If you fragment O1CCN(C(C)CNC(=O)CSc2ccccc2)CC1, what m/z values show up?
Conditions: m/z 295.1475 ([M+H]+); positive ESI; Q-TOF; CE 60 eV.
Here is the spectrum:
over 30%: m/z 123.027 [C7H7S+]
5 to 30%: m/z 70.065 [C4H8N+], 77.039 [C6H5+], 79.055 [C6H7+], 84.044 [C4H6NO+], 98.060 [C5H8NO+], 99.068 [C5H9NO+]
up to 5%: m/z 71.073 [C4H9N+], 91.055, 114.092 [C6H12NO+], 128.107 [C7H14NO+]
Ion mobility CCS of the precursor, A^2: 164.9
